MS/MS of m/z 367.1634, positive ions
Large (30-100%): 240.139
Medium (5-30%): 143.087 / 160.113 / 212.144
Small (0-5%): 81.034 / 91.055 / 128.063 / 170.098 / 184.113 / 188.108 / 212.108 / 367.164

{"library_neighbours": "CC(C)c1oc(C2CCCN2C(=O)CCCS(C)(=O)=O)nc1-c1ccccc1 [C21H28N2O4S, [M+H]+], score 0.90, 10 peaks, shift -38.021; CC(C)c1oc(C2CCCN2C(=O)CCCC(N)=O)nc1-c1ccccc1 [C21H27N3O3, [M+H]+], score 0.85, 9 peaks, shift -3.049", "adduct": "[M+H]+", "candidate_formulas": "C19H21F3N2O2 (+1.7 ppm), C11H26ClF3N6S (-5.2 ppm), C11H23ClN8O4 (+8.3 ppm); 83 CHNOPSFCl formulas within 10 ppm", "formula": "C19H21F3N2O2", "smiles": "CC(C)c1oc(C2CCCN2C(=O)CC(F)(F)F)nc1-c1ccccc1", "instrument": "Bruker timsTOF Pro 2", "collision_energy": "40 eV", "ccs": "182.4"}
